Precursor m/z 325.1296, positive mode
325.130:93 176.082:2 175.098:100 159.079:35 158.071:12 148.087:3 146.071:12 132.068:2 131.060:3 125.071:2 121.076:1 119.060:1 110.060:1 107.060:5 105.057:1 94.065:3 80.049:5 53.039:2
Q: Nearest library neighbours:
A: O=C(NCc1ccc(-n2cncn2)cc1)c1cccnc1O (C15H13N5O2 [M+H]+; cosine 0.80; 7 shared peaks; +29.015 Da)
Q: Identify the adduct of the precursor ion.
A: [M+H]+
Q: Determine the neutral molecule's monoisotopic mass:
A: 324.1222
Q: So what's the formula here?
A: C17H16N4O3
Q: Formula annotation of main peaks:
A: 175.098 C9H11N4+; 159.079 C9H9N3+; 158.071 C9H8N3+; 146.071 C8H8N3+; 107.060 C6H7N2+; 80.049 C5H6N+
Q: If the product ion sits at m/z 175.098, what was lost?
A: C8H6O3
Q: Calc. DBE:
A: 12
Q: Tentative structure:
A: COc1ccc(O)c(C(=O)NCc2ccc(-n3ccnc3)nc2)c1
Q: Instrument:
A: Orbitrap ID-X, MSn scans merged into one pseudo-MS2
Q: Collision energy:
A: merged NCE 15/20/30/40/60
